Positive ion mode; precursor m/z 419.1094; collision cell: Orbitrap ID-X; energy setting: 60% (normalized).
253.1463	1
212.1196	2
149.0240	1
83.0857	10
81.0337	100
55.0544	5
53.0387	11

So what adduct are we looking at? [M+H]+. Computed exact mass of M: 418.1021. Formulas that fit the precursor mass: C20H22N2O4S2 (+0.1 ppm), C21H15FN6OS (+2.2 ppm), C15H23ClF3N2O4P (-3.5 ppm); 125 CHNOPSFCl formulas within 5 ppm. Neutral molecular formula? C20H22N2O4S2. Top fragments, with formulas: 83.0857 C6H11+; 81.0337 C5H5O+; 53.0387 C4H5+. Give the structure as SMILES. CS(=O)(=O)c1ccc2nc(N(Cc3ccco3)C(=O)C3CCCCC3)sc2c1.
